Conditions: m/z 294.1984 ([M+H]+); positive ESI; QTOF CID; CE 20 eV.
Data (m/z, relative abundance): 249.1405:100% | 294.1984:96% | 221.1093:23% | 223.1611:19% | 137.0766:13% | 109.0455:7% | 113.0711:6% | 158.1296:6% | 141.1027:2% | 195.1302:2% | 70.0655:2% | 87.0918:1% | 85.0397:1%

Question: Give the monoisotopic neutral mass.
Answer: 293.1903
Question: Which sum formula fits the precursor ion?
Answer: C16H25FN3O+
Question: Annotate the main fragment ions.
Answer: 249.1405 C14H18FN2O+, 223.1611 C13H20FN2+, 221.1093 C12H14FN2O+
Question: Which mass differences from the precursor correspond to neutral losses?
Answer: C2H7N (dimethylamine or ethylamine) to 249.1405
Question: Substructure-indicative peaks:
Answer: 109.0455 = fluorobenzyl; 70.0655 = pyrrolinium (proline/pyrrolidine immonium)
Question: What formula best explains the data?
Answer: C16H24FN3O
Question: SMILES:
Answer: CCNC(=O)N1CCC(NCC(C)c2ccc(F)cc2)C1
